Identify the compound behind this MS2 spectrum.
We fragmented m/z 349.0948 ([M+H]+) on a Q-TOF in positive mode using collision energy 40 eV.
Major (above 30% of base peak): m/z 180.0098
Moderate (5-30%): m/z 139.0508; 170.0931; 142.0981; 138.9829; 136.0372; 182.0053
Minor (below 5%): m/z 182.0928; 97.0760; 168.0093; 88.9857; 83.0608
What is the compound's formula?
C13H15F3N4O2S
Q: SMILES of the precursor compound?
Cc1nc(C(F)(F)F)c(CN2CCN3C(=O)C(=O)NCC3C2)s1
